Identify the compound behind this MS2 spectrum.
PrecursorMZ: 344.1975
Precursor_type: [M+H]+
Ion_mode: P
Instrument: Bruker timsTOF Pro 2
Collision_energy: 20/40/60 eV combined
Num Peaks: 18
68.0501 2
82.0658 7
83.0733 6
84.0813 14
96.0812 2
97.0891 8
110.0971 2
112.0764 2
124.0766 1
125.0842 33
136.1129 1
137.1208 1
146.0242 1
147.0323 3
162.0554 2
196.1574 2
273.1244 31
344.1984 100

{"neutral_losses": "C4H9N (pyrrolidine) to 273.1244", "formula": "C19H25N3O3", "smiles": "COc1cc(C#N)ccc1OCC(=O)N1CCCC1CN1CCCC1"}
